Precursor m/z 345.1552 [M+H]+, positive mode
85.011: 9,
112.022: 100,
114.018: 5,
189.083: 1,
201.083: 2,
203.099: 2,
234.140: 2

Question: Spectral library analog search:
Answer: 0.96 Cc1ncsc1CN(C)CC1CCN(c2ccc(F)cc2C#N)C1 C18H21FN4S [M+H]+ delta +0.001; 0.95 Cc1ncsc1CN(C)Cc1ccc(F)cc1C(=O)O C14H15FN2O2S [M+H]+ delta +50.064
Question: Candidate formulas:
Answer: C18H21FN4S (+2.4 ppm), C10H20N10O2S (-3.5 ppm), C10H25FN6O2S2 (+4.3 ppm), C15H19F3N4O2 (+5.6 ppm), C15H25N2O5P (-6.3 ppm); 61 CHNOPSFCl formulas within 10 ppm
Question: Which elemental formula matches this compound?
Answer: C18H21FN4S
Question: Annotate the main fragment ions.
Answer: 112.022 C5H6NS+
Question: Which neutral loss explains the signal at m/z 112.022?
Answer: C13H16FN3
Question: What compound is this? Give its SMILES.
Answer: Cc1ncsc1CN(C)CC1CCN(c2cccc(F)c2C#N)C1
Question: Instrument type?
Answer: Bruker timsTOF Pro 2
Question: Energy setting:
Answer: 40 eV
Question: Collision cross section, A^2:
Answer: 176.2
